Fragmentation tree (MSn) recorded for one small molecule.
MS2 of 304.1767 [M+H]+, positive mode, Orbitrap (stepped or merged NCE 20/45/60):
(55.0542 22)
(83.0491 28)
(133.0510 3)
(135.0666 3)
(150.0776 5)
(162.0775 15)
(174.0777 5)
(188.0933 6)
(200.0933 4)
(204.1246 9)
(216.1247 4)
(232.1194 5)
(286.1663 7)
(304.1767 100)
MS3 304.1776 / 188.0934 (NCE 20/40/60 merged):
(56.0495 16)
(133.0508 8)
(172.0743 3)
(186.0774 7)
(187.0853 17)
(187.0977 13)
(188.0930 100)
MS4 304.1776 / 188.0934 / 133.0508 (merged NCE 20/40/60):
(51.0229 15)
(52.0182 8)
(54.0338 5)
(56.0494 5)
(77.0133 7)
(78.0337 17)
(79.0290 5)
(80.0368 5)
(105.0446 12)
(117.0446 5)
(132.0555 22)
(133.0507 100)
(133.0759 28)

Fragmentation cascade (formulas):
C15H22N5O2+, minus C6H12O2 gives C9H10N5+, minus C3H5N gives C6H5N4+
- What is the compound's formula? C15H21N5O2
- Any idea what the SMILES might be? Cn1ncc2c(N3CC(C)(C)OC4(CCOC4)C3)ncnc21
